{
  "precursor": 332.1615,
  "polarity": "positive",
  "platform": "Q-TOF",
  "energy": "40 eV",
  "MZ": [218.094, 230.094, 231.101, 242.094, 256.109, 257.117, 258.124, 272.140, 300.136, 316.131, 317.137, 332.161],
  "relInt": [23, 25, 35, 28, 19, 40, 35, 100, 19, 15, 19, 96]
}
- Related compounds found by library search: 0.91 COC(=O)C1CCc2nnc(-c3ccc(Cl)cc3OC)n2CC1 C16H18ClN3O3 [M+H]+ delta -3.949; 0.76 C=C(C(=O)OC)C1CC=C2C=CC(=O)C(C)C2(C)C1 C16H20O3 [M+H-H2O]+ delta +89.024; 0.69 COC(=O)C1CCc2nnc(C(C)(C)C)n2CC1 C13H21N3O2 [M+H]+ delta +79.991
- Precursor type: [M+H]+
- Which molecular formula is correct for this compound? C17H21N3O4
- Parent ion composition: C17H22N3O4+
- What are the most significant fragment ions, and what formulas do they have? 317.137 C16H19N3O4+; 300.136 C16H18N3O3+; 272.140 C15H18N3O2+; 258.124 C14H16N3O2+; 256.109 C14H14N3O2+; 242.094 C13H12N3O2+; 230.094 C12H12N3O2+; 218.094 C11H12N3O2+
- Anyone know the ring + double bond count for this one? 9
- Give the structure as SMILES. C1(C(=O)OC)CCc2nnc(-c3ccc(OC)cc3OC)n2CC1
- Best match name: methyl 3-(2,4-dimethoxyphenyl)-5H,6H,7H,8H,9H-[1,2,4]triazolo[4,3-a]azepine-7-carboxylate
